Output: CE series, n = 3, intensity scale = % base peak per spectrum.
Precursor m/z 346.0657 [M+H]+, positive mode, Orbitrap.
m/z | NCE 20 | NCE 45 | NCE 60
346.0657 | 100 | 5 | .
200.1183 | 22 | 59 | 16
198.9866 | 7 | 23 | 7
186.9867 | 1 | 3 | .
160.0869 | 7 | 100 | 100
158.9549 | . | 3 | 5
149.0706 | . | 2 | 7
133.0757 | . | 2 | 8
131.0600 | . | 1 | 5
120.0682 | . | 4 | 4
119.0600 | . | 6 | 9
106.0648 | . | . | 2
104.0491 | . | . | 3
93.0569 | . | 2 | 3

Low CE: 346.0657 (C15H17BrN5+) most intense. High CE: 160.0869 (C9H10N3+) most intense.
Question: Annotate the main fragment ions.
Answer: 200.1183 C12H14N3+, 198.9866 C7H8BrN2+, 160.0869 C9H10N3+
Question: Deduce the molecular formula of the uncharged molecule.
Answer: C15H16BrN5
Question: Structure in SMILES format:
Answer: Cc1cc(C)c(C#N)c(N2CC(Cn3cc(Br)cn3)C2)n1
